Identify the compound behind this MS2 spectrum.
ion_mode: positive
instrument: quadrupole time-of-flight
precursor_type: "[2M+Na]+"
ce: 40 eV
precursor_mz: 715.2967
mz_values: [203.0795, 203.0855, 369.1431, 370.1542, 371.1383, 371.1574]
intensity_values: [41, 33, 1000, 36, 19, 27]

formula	C18H22N2O5
smiles	CC1(C(=O)OCCCn2c(=O)[nH]c3ccccc3c2=O)CCOCC1
